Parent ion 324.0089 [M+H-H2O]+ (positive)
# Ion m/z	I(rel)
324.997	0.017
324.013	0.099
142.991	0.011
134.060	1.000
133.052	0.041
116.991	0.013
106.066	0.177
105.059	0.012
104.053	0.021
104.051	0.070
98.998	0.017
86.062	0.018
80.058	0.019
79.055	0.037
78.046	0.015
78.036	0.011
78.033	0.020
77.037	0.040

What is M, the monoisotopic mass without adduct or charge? 341.0125. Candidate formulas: C14H12ClNO5S (-0.8 ppm), C9H12ClF4NO4S (+3.0 ppm), C12H11N3O5S2 (-5.3 ppm); 106 CHNOPSFCl formulas within 10 ppm. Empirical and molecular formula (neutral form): C14H12ClNO5S. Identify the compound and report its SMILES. Cc1cc(NS(=O)(=O)c2cccc(Cl)c2O)ccc1C(=O)O. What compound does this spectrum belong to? 4-(3-chloro-2-hydroxybenzenesulfonamido)-2-methylbenzoic acid. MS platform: Bruker timsTOF Pro 2. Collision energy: 20/40/60 eV combined. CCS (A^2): 168.8.
